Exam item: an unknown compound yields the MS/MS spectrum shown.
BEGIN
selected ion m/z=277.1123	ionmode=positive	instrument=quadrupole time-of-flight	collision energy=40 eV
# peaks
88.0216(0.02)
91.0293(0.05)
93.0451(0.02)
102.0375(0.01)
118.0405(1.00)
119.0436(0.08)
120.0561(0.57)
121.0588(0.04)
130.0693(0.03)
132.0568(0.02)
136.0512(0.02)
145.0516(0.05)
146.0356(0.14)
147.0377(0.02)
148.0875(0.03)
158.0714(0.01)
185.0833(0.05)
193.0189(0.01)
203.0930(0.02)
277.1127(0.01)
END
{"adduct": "[M+H]+", "neutral_mass": "276.1045", "formula": "C13H16N4OS", "smiles": "CC1CN(C(=O)c2nccn3ccnc23)CC(C)S1"}
